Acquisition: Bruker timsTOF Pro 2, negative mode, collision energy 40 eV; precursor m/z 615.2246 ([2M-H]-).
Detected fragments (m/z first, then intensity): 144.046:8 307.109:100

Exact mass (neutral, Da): 308.1161. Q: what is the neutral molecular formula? C18H16N2O3. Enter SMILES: CCOc1cccc(NC(=O)c2c[nH]c(=O)c3ccccc23)c1.
